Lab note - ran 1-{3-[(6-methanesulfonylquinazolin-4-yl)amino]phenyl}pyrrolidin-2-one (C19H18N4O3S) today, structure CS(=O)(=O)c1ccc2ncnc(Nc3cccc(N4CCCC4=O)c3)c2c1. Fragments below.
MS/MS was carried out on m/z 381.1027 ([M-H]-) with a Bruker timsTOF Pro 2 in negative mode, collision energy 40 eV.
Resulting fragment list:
219.0802  12 | 245.0834  6 C15H9N4- | 246.1023  12 C16H12N3- | 247.1055  19 | 261.0777  17 C15H9N4O- | 273.1139  15 C17H13N4- | 301.1094  26 C18H13N4O- | 302.1176  100 C18H14N4O- |
318.1111  4 | 381.1027  84 C19H17N4O3S-
